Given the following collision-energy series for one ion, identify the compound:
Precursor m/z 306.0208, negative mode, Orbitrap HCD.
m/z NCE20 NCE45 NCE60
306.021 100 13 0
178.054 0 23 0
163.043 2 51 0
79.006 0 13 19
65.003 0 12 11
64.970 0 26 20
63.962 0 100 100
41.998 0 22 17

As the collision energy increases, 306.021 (C11H13ClNO5S-) gives way to 63.962 (O2S-) as the dominant ion.
1. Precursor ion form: [M-H]-
2. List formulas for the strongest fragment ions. 178.054 C6H12NO3S-; 163.043 C6H11O3S-; 79.006 C4HNO-; 65.003 C4HO-; 64.970 HO2S-; 63.962 O2S-; 41.998 CNO-
3. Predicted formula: C11H14ClNO5S
4. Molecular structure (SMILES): O=C(NS(=O)(=O)CC1CCCCO1)c1ccc(Cl)o1
